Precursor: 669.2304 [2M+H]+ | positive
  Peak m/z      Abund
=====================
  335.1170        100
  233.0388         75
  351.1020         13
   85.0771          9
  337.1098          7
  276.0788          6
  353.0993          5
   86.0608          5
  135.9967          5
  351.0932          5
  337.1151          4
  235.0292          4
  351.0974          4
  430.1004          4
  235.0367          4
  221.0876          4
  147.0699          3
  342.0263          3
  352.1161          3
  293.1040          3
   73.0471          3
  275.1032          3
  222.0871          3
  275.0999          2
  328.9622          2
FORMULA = C15H18N4O3S
FRAGMENTS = 335.1170 C15H19N4O3S+; 86.0608 C4H8NO+; 85.0771 C4H9N2+
SMILES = CC(=O)NCCNC(=O)c1ccc(SCc2nc(C)no2)cc1
INSTRUMENT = Bruker timsTOF Pro 2
COLLISION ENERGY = stepped 20/40/60 eV
